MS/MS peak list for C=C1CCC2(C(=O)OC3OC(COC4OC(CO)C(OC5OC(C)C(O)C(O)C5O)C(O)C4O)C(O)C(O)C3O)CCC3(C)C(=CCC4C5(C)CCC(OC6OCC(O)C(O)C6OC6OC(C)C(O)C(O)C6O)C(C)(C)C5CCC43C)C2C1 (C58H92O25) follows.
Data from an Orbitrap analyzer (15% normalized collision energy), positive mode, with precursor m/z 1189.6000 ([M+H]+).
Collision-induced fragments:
strong (>30%): 111.044 129.054 273.098 279.107 293.123 309.119
medium (5-30%): 85.028
